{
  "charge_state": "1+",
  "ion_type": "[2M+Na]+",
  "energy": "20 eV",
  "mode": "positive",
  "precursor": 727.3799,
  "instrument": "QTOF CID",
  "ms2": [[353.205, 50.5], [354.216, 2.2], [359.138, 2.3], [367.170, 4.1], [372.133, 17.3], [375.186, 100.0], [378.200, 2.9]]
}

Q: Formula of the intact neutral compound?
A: C19H26F2N2O2
Q: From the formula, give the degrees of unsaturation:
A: 7
